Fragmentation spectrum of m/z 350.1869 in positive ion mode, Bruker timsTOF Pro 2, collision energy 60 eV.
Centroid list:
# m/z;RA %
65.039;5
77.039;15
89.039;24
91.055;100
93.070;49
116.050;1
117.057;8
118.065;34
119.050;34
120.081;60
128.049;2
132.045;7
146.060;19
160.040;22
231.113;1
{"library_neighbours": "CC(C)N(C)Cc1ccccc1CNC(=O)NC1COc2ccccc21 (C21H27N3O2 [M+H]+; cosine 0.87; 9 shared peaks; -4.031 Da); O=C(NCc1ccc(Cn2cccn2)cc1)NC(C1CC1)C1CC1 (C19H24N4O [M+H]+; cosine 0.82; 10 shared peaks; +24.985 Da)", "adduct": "[M+H]+", "candidate_formulas": "C13H25ClFN7O (+0.9 ppm), C21H23N3O2 (+1.7 ppm), C11H21F2N9O2 (+2.9 ppm), C16H29FNO4P (-6.3 ppm); 41 CHNOPSFCl formulas within 10 ppm", "formula": "C21H23N3O2", "name": "N-{[3-(pyrrolidine-1-carbonyl)phenyl]methyl}-2,3-dihydro-1H-isoindole-2-carboxamide", "smiles": "O=C(NCc1cccc(C(=O)N2CCCC2)c1)N1Cc2ccccc2C1"}
